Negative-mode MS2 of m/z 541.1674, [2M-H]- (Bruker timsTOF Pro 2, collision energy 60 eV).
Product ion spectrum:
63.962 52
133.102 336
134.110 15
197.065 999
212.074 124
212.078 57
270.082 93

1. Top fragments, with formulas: 270.082 C12H16NO4S-, 212.074 C10H14NO2S-, 197.065 C10H13O2S-, 133.102 C10H13-, 63.962 O2S-
2. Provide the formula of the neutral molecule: C12H17NO4S
3. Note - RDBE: 5
4. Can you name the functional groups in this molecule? carboxylic acid, sulfonamide, benzene ring
5. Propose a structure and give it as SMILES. Cc1cc(C)c(C)c(S(=O)(=O)NCC(=O)O)c1C
